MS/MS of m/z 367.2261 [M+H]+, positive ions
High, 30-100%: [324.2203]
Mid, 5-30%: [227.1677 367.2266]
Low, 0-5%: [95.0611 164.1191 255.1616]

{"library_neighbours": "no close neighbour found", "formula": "C17H27FN6O2", "rdbe": "7", "groups": "amide; tertiary amine; urea; pyrrolidine; imidazole", "smiles": "CN(CC1CC(F)CN1Cc1nccn1C)C(=O)C1CCCN1C(N)=O", "instrument": "Bruker timsTOF Pro 2", "collision_energy": "20 eV", "ccs": "177.5"}
